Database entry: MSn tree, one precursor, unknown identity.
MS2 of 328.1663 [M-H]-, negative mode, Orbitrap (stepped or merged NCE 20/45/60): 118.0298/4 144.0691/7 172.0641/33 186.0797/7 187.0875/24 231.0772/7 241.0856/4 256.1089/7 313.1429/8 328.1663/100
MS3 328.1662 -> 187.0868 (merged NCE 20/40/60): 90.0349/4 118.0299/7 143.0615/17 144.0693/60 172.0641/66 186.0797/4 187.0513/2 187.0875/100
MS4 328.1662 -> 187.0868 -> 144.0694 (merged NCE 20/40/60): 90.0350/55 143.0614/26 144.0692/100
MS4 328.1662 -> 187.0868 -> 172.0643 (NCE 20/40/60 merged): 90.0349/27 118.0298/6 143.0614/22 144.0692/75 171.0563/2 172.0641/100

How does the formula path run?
C18H22N3O3- -(C7H11NO2)-> C11H11N2O- -(C2H3O)-> C9H8N2-
C18H22N3O3- -(C7H11NO2)-> C11H11N2O- -(CH3)-> C10H8N2O-
Question: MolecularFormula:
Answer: C18H23N3O3
Question: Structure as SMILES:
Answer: COc1cccc(-c2nc(C(=O)N3CCOCC3(C)C)c(C)[nH]2)c1
